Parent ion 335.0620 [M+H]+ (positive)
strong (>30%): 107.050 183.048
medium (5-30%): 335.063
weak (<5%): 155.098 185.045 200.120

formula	C16H15ClN2O2S
precursor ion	C16H16ClN2O2S+
smiles	CCS(=O)(=O)c1ccc(CNc2c(Cl)cccc2C#N)cc1
instrument	Bruker timsTOF Pro 2
collision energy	20 eV
ccs	180.6
